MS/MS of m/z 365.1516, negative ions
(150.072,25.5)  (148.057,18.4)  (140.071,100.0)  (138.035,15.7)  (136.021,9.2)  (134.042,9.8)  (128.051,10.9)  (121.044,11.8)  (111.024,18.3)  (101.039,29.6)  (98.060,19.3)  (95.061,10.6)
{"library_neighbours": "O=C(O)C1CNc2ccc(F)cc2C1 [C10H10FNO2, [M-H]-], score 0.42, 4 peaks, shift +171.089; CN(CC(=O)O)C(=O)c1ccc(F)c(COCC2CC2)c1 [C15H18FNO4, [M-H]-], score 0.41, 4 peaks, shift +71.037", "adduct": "[M+HCOO]-", "candidate_formulas": "C14H26Cl2N4 (-0.2 ppm), C17H21FN2O3 (-0.7 ppm), C14H25ClN2O4 (+9.7 ppm); 35 CHNOPSFCl formulas within 10 ppm", "formula": "C17H21FN2O3", "smiles": "CC(=O)N1CCCC(O)(C(=O)N2CCc3cc(F)ccc3C2)C1", "instrument": "Bruker timsTOF Pro 2", "collision_energy": "60 eV", "ccs": "184.5"}
